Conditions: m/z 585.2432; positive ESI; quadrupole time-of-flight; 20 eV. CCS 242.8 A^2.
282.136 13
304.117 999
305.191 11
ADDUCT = [2M+Na]+
FORMULA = C14H19NO5
